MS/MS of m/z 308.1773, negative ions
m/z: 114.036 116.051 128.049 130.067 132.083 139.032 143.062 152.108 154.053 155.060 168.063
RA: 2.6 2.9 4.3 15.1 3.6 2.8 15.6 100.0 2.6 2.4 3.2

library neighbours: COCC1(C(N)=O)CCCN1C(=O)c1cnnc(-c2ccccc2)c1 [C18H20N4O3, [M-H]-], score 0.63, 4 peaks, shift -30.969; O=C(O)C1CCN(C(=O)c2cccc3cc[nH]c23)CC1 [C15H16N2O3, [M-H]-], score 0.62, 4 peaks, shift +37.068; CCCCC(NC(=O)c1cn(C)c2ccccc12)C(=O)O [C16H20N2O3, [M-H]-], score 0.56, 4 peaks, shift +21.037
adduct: [M-H]-
formula: C19H23N3O
precursor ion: C19H22N3O-
smiles: O=C(NCc1ccc(-c2c[nH]cn2)cc1)C1CCC2(CC1)CC2
name: N-{[4-(1H-imidazol-4-yl)phenyl]methyl}spiro[2.5]octane-6-carboxamide
instrument: Bruker timsTOF Pro 2
collision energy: 60 eV
ccs: 193.9
